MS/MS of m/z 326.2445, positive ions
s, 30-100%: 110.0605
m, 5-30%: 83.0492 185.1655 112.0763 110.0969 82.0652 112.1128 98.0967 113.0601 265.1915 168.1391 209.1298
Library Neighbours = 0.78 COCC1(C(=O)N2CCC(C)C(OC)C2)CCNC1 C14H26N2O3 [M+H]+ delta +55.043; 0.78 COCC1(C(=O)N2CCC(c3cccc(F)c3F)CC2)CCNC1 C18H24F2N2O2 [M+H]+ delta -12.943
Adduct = [M+H]+
Formula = C17H31N3O3
Groups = amide; methoxy; secondary amine; tertiary amine; morpholine; pyrrolidine
Smiles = CCC1CN(C(=O)C2(COC)CCNC2)CC1N1CCOCC1
Name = 4-{4-ethyl-1-[3-(methoxymethyl)pyrrolidine-3-carbonyl]pyrrolidin-3-yl}morpholine
Instrument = Bruker timsTOF Pro 2
Collision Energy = 40 eV
Ccs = 184.0
